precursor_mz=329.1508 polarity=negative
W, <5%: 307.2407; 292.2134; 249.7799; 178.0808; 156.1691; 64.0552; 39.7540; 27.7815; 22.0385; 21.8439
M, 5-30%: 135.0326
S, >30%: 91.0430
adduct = [M-H]-
formula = C18H22N2O4
precursor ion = C18H21N2O4-
fragments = 135.0326 C7H5NO2-, 91.0430 C6H5N-
smiles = CCOC(=O)c1cccc(NC(=O)C2(C(=O)NC3CC3)CCC2)c1
instrument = Bruker timsTOF Pro 2
collision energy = 60 eV
ccs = 194.3
